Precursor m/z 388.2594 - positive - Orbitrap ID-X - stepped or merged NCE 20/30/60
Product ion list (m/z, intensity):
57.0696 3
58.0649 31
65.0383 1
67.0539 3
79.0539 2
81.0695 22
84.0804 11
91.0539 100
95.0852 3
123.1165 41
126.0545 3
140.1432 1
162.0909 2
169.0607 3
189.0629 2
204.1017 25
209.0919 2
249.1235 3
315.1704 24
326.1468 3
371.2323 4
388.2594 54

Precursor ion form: [M+H]+. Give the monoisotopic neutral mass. 387.2522. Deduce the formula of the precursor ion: C22H34N3O3+. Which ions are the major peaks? 123.1165 C9H15+; 91.0539 C7H7+; 58.0649 C3H8N+. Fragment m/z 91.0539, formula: C7H7+. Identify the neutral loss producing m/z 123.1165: C13H19N3O3. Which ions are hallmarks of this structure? 91.0539 = benzyl/tropylium, 84.0804 = tetrahydropyridinium (piperidine type), 57.0696 = butyl cation. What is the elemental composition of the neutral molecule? C22H33N3O3. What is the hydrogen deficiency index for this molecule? 8. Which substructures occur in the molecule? amide; lactam; secondary amine; benzene ring; piperidine; morpholine. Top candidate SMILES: CC1OCC(=O)N(Cc2ccccc2)C1C(=O)NC1CC(C)(C)NC(C)(C)C1.
